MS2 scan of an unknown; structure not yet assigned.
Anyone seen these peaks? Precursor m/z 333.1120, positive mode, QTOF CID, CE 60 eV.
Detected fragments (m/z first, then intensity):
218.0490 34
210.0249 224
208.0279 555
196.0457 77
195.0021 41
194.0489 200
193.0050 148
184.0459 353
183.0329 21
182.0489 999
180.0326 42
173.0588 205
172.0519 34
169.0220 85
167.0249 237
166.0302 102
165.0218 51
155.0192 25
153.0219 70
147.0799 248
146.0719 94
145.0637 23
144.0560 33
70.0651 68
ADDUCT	[M+H]+
FORMULA	C16H17ClN4O2
SMILES	Cn1c(NC(=O)C2CC(=O)N(C3CC3)C2)nc2cc(Cl)ccc21
